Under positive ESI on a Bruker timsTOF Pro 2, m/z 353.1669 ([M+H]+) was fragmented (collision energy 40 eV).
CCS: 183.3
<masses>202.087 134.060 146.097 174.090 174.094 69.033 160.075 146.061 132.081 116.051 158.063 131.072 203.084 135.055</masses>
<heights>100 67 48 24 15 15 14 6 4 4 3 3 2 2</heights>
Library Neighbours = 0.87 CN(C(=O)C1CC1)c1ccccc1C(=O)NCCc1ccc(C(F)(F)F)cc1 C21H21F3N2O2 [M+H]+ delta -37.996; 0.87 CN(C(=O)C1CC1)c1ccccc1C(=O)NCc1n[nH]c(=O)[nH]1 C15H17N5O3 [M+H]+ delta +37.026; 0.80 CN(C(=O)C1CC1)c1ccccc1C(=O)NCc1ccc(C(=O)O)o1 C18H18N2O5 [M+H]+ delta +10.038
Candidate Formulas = C21H21FN2O2 (+2.6 ppm), C12H24F4N2O5 (-7.1 ppm), C16H19F3N6 (-7.7 ppm); 56 CHNOPSFCl formulas within 10 ppm
Formula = C21H21FN2O2
Smiles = c1cccc(N(C)C(=O)C2CC2)c1C(=O)NC1CC1c1ccc(F)cc1
